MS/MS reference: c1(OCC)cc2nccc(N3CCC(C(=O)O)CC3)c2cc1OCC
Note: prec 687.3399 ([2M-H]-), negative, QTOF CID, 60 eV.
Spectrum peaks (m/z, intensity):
m/z: 343.165 | I: 1.00; m/z: 299.177 | I: 0.45; m/z: 215.082 | I: 0.31; m/z: 315.134 | I: 0.06
Collision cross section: 259.8
